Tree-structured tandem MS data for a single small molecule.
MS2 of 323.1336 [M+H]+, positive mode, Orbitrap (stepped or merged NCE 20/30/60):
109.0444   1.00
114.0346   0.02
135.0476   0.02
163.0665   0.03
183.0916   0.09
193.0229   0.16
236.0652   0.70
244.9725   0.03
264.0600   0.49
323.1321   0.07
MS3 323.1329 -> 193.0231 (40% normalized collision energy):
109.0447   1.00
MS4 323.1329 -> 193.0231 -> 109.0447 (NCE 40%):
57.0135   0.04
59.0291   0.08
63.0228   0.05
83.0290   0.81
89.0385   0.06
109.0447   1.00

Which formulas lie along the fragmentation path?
C15H20FN4OS+ -(C6H14N2O)-> C9H6FN2S+ -(C2N2S)-> C7H6F+
formula	C15H19FN4OS
smiles	CN(CC(=O)NC(C)C)c1nnc(Cc2ccc(F)cc2)s1
